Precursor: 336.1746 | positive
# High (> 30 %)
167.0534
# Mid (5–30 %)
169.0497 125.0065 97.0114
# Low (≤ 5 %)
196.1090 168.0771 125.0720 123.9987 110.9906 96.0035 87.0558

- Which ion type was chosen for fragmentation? [M+H]+
- Which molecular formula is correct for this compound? C17H25N3O2S
- Exercise: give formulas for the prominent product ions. 167.0534 C9H11OS+, 125.0720 C6H9N2O+, 125.0065 C6H5OS+, 97.0114 C5H5S+
- Which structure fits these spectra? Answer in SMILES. CC(C)Cc1ccc(C(=O)N2CCC(N3CCNC3=O)CC2)s1
- Which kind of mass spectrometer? Bruker timsTOF Pro 2
- Energy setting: 40 eV
- CCS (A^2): 181.0
